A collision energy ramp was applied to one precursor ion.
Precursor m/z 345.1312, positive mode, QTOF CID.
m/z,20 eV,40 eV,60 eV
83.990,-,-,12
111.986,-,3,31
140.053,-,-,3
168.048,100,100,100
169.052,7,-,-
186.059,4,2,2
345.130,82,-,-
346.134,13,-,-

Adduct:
[M+H]+
Deduce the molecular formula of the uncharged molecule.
C15H24N2O3S2
Molecular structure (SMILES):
CCCN(C(=O)c1csc(C(C)(C)C)n1)C1CCS(=O)(=O)C1
